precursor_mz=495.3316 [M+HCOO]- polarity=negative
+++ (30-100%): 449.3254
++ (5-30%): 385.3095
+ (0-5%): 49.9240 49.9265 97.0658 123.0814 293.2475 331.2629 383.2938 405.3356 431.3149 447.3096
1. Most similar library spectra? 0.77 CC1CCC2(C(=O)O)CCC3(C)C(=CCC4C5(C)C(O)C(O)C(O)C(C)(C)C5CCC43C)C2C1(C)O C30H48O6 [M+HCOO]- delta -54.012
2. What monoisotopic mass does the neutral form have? 450.3345
3. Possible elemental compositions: C27H46O5 (-2.5 ppm), C23H42F4N4 (-2.6 ppm), C18H40F2N10O (-4.6 ppm); 16 CHNOPSFCl formulas within 5 ppm
4. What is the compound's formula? C27H46O5
5. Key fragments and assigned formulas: 449.3254 C27H45O5-, 385.3095 C26H41O2-, 331.2629 C22H35O2-
6. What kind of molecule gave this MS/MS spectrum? Bile acids, alcohols and derivatives
7. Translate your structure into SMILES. CCC1C(O)C2C(CC(O)C3(C)C(C(C)CC(C)C(=O)O)CCC23)C2(C)CCC(O)CC12
8. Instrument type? Orbitrap ID-X, MSn scans merged into one pseudo-MS2
9. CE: NCE 15/20/40/60 merged
